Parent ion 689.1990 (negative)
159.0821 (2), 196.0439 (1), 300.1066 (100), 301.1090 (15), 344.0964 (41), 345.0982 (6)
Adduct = [2M-H]-
Formula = C18H19NO4S
Fragments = 344.0964 C18H18NO4S-, 300.1066 C17H18NO2S-
Smiles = c1ccccc1C1CCC1(CO)CNC(=O)c1cc(C(=O)O)cs1
Instrument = Bruker timsTOF Pro 2
Collision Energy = 40 eV
Ccs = 268.5
